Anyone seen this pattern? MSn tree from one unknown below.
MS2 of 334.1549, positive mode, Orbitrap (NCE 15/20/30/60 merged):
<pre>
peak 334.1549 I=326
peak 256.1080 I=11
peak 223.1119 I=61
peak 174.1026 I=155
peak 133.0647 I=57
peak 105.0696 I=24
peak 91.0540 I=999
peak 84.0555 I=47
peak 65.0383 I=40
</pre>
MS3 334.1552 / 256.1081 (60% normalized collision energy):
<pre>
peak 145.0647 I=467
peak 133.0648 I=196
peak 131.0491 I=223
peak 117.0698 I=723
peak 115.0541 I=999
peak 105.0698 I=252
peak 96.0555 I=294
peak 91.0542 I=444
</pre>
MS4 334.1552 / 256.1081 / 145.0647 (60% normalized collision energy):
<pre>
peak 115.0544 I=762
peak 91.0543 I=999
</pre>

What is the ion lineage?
C20H20N3O2+, minus C6H6 gives C14H14N3O2+, minus C4H5N3O gives C10H9O+
{"adduct": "[M+H]+", "formula": "C20H19N3O2", "smiles": "O=C(Nc1cnn(Cc2ccccc2)c1)C1CCOc2ccccc21"}
